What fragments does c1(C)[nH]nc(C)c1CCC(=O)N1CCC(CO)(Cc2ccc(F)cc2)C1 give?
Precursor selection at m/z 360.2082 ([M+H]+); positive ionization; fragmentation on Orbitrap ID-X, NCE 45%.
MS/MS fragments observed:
82.0650 8 C5H8N+
83.0728 3 C5H9N+
109.0449 22 C7H6F+
109.0758 100 C6H9N2+
147.0604 3 C10H8F+
150.0713 2 C9H9FN+
151.0865 3 C8H11N2O+
192.1182 17 C12H15FN+
210.1288 77 C12H17FNO+
